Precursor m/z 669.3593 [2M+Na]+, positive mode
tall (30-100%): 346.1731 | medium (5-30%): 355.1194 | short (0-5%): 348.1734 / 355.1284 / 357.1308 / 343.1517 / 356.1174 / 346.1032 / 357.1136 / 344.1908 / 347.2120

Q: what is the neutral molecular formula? C16H25N3O4. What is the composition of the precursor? C32H50N6NaO8+. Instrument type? Bruker timsTOF Pro 2. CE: 20 eV. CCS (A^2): 250.0.
